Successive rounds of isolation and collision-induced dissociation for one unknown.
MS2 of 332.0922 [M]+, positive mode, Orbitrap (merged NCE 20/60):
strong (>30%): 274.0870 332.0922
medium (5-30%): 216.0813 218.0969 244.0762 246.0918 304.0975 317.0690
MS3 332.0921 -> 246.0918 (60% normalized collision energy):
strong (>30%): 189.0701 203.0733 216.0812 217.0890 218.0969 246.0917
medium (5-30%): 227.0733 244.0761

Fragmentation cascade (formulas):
C20H14NO4+ -(C3H2O3)-> C17H12NO+
Candidate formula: C20H14NO4+
Structural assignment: C[n+]1cc2c3c(ccc2c2ccc4cc5c(cc4c21)OCO5)OCO3
What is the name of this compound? Sanguinarine
Family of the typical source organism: Papaveraceae
